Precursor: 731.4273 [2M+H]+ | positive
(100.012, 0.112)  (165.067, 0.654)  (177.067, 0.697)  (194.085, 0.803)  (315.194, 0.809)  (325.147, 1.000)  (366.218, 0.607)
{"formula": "C22H27N3O2", "fragments": "366.218 C22H28N3O2+; 177.067 C9H9N2O2+; 165.067 C8H9N2O2+", "smiles": "Cc1cc(-c2nnc(CNC3CC(C)(C)CCc4ccccc43)o2)c(C)o1", "instrument": "Bruker timsTOF Pro 2", "collision_energy": "20/40/60 eV combined", "ccs": "257.9"}
